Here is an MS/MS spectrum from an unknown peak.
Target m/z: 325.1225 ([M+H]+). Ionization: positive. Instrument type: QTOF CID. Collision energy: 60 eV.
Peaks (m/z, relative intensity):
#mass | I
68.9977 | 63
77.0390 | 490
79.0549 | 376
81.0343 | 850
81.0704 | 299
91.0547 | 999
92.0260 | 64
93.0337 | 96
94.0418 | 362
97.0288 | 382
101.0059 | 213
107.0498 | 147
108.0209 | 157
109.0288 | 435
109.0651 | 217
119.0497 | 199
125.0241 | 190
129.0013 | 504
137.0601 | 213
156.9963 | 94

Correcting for [M+H]+, the parent compound comes out at 325.1225 - 1.0073 = 324.1152 Da.
Accurate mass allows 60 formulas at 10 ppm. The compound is C15H20N2O4S (+2.6 ppm, 7 rings plus double bonds).
Main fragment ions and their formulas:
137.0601 C8H9O2+, loss of C7H12N2O2S
119.0497 C8H7O+, loss of C7H14N2O3S
109.0651 C7H9O+, loss of C8H12N2O3S
91.0547 C7H7+, loss of C8H14N2O4S
77.0390 C6H5+, loss of C9H16N2O4S; phenyl
Match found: C15H20N2O4S / CCOc1ccc(OCC)c(S(=O)(=O)n2nc(C)cc2C)c1
